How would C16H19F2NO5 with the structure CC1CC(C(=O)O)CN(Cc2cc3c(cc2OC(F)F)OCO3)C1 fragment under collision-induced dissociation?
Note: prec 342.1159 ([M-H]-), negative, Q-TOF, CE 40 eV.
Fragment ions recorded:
108.0222 23 C6H4O2-
109.0296 13 C6H5O2-
121.0284 21 C7H5O2-
124.0767 6 C7H10NO-
136.0172 20
137.0247 59 C7H5O3-
142.0877 100 C7H12NO2-
150.0311 2 C8H6O3-
150.0347 2
150.0548 4 C8H8NO2-
219.1267 40 C13H17NO2-
220.1326 22 C13H18NO2-
248.1294 45 C14H18NO3-
274.1071 4 C15H16NO4-
